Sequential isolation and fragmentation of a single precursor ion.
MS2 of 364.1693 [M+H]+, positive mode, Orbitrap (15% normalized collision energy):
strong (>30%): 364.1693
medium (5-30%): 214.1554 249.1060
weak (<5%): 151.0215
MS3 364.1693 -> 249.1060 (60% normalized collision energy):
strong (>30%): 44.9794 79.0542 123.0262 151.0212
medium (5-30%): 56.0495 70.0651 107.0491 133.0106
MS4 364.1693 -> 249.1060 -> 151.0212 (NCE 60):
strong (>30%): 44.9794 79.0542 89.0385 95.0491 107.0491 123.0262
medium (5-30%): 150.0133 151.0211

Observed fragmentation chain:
C18H26N3O3S+ -(C5H9NO2)-> C13H17N2OS+ -(C5H10N2)-> C8H7OS+
Which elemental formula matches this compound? C18H25N3O3S
Tentative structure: O=C(CN1CCN(C(=O)C2CC2c2ccsc2)CC1)N1CCOCC1
